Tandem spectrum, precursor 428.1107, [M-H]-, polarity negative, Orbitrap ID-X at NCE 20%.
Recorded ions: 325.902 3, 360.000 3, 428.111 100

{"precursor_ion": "C21H22N3O3S2-", "formula": "C21H23N3O3S2", "rdbe": "12", "smiles": "Cc1ccc(Nc2nc(-c3ccc(S(=O)(=O)N4CCOCC4)cc3)cs2)cc1C", "name": "N-(3,4-dimethylphenyl)-4-[4-(4-morpholinylsulfonyl)phenyl]-1,3-thiazol-2-amine"}
